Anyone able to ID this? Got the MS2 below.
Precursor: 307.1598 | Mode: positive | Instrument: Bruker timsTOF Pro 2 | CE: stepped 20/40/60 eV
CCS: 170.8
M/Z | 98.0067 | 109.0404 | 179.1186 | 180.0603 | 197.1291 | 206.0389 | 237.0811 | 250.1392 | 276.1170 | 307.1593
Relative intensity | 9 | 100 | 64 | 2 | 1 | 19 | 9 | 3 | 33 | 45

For [M+H]+ the neutral molecule weighs 307.1598 - 1.0073 = 306.1525.
10 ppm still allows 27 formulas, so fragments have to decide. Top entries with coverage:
C12H23FN4O2S -0.2 ppm, 100%
C13H27N2O2PS -1.8 ppm, 100%
C15H22N4OS +3.6 ppm, 100%
No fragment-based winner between C15H22N4OS and C12H23FN4O2S; C15H22N4OS is assigned (+3.6 ppm, RDBE 7).
Fragments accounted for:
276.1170 C14H18N3OS+, loss of methylamine (CH5N)
237.0811 C10H13N4OS+, loss of C5H10
206.0389 C9H8N3OS+, loss of C6H15N
179.1186 C10H15N2O+, loss of C5H8N2S
109.0404 C5H5N2O+, loss of C10H18N2S
Identified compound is N,5-dimethyl-1-(pentan-3-yl)-N-[(1,3-thiazol-4-yl)methyl]-1H-pyrazole-3-carboxamide; C15H22N4OS; CCC(CC)n1nc(C(=O)N(C)Cc2cscn2)cc1C
